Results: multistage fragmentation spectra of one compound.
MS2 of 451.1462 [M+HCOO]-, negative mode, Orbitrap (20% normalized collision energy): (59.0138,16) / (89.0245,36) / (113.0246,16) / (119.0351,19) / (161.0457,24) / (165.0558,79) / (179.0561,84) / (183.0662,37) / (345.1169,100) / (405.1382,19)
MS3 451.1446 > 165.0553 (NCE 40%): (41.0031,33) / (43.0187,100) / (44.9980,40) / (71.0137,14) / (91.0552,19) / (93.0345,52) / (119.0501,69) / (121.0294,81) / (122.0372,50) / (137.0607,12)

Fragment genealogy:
C18H27O13- -(C9H18O10)-> C9H9O3-
1. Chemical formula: C17H26O11
2. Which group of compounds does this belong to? Prenol lipids / Terpene glycosides
3. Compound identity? 8-O-Acetylharpagide
4. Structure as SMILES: OC1C(CO)OC(OC2OC=CC3(O)C(O)CC(C)(OC(C)=O)C23)C(O)C1O
